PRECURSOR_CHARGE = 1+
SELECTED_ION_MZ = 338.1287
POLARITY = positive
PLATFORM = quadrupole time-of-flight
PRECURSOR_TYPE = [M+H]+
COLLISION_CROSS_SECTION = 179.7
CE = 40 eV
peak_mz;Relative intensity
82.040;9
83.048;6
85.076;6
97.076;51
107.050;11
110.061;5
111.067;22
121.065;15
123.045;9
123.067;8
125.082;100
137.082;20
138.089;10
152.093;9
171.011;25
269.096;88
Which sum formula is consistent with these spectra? C14H19N5O3S. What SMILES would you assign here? COc1ccc(S(=O)(=O)N2CCN(Cc3nc[nH]n3)CC2)cc1. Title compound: 1-(4-methoxybenzenesulfonyl)-4-[(1H-1,2,4-triazol-3-yl)methyl]piperazine.
